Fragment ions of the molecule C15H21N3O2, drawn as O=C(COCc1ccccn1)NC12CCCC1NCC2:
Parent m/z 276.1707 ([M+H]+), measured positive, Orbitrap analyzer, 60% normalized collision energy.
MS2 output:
55.054|0.05 [C4H7+]
65.038|0.09 [C5H5+]
67.054|0.06 [C5H7+]
69.070|0.06 [C5H9+]
80.049|0.04 [C5H6N+]
81.070|0.20 [C6H9+]
82.065|0.19 [C5H8N+]
83.085|0.04 [C6H11+]
91.054|0.05 [C7H7+]
92.049|0.10 [C6H6N+]
93.070|0.11 [C7H9+]
96.044|0.05 [C5H6NO+]
108.044|0.40 [C6H6NO+]
108.080|0.03 [C7H10N+]
110.060|1.00 [C6H8NO+]
110.096|0.65 [C7H12N+]
118.040|0.03
122.060|0.23 [C7H8NO+]
124.039|0.03 [C6H6NO2+]
183.113|0.04 [C9H15N2O2+]
